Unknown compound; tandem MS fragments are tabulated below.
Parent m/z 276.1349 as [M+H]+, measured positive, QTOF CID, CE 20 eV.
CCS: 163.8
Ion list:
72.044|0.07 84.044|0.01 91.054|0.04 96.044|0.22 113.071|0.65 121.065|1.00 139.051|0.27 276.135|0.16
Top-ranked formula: C14H17N3O3. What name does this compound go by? 1-[(3-methoxyphenyl)methyl]-3-[(3-methyl-1,2-oxazol-5-yl)methyl]urea. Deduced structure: O(C)c1cccc(CNC(=O)NCc2cc(C)no2)c1.
